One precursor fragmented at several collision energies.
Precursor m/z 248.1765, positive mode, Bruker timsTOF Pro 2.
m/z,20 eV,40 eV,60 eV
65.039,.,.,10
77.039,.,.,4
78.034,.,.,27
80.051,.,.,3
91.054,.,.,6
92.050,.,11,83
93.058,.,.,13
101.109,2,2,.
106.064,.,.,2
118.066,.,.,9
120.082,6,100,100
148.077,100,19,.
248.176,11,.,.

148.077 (C9H10NO+) rules the low-energy spectrum, and 120.082 (C8H10N+) rules the high-energy one.
Adduct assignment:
[M+H]+
Dominant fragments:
148.077 C9H10NO+, 120.082 C8H10N+, 93.058 C6H7N+, 92.050 C6H6N+, 78.034 C5H4N+
Which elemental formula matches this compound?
C14H21N3O
Assigned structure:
N1CCN(C(=O)CCCc2ccccn2)CC1C
